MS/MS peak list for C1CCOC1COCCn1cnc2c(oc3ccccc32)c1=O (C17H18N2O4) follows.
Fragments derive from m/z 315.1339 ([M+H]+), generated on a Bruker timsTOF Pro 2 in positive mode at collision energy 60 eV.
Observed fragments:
INTENSE: [114.0340 / 169.0400 / 170.0236]
MODERATE: [89.0409 / 141.0470 / 170.0607 / 187.0504 / 213.0662]
FAINT: [130.0395 / 132.0433 / 168.0528]
